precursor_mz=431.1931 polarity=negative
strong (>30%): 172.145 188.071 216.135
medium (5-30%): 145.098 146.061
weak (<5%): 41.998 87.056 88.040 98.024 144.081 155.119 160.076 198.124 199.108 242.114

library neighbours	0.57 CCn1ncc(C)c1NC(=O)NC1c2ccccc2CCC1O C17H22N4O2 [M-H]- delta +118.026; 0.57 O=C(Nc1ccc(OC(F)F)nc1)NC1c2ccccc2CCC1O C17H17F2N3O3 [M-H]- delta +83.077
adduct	[M-H]-
candidate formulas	C21H28N4O6 (-1.2 ppm), C18H37FO6S2 (-2.7 ppm), C25H34ClO2P (+4.4 ppm); 69 CHNOPSFCl formulas within 5 ppm
formula	C21H28N4O6
smiles	o1c(=O)c(CC(=O)NCCCCC(NC(=O)C(C)N)C(=O)O)c(C)c2ccc(N)cc12
name	D-Ala-Lys-AMCA
instrument	Orbitrap ID-X
collision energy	NCE 45%
